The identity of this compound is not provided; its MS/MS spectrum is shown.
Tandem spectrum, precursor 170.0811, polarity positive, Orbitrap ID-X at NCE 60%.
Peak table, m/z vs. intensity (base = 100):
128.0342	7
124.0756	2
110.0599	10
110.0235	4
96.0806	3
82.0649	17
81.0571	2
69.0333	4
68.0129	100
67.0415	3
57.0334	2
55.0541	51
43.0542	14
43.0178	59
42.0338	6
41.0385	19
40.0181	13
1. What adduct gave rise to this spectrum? [M+H]+
2. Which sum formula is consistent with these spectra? C8H11NO3
3. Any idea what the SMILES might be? Cc1oc(C(C)C)nc1C(=O)O
4. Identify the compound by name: 2-isopropyl-5-methyloxazole-4-carboxylic acid
